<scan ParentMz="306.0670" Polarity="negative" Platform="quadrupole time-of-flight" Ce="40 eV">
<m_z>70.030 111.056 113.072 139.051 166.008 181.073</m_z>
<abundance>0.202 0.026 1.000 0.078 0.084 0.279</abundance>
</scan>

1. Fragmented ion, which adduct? [M-H]-
2. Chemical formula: C12H13N5O3S
3. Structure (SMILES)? c1ccoc1-c1nnc(NC(=O)N2CCC(C(N)=O)C2)s1
4. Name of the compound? N1-[5-(furan-2-yl)-1,3,4-thiadiazol-2-yl]pyrrolidine-1,3-dicarboxamide
